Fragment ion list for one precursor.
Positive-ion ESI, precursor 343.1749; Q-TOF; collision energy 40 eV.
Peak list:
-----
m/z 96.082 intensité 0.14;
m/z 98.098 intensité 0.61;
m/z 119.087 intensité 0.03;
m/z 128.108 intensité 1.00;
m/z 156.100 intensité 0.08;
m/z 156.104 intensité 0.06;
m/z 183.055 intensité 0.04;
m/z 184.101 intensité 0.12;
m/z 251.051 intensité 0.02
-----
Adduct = [M+Na]+
Precursor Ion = C16H24N4NaO3+
Fragments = 128.108 C7H14NO+; 98.098 C6H12N+; 96.082 C6H10N+
Formula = C16H24N4O3
Smiles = O=C(CCC1CCCO1)N1CCN(c2nccc(OC)n2)CC1
